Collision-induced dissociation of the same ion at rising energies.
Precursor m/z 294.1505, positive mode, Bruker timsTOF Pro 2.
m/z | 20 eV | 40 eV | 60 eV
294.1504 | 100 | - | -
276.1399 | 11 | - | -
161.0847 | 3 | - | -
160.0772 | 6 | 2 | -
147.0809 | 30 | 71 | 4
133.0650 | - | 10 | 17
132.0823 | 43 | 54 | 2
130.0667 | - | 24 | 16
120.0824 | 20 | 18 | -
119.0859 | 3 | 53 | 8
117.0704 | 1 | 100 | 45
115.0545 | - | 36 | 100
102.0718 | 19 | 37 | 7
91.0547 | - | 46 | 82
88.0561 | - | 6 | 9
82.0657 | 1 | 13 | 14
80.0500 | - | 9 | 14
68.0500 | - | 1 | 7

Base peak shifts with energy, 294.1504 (C16H21FNO3+) first, then 115.0545 (C9H7+) at the top of the ramp.
Precursor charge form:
[M+H]+
Which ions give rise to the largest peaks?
276.1399 C16H19FNO2+, 147.0809 C10H11O+, 133.0650 C9H9O+, 132.0823 C6H11FNO+, 130.0667 C6H9FNO+, 120.0824 C5H11FNO+, 119.0859 C9H11+, 117.0704 C9H9+
Predicted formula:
C16H20FNO3
Identify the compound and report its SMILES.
O=C(COc1ccc2c(c1)CCC2)N1CC(F)CC1CO
Structure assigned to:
2-(2,3-dihydro-1H-inden-5-yloxy)-1-[(2S,4S)-4-fluoro-2-(hydroxymethyl)pyrrolidin-1-yl]ethan-1-one
